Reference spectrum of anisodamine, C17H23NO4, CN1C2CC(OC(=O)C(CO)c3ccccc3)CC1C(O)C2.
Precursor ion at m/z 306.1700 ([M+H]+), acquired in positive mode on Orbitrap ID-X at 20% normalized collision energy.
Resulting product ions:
>30%:
306.1696
5-30%:
140.1065
<5%:
122.0959
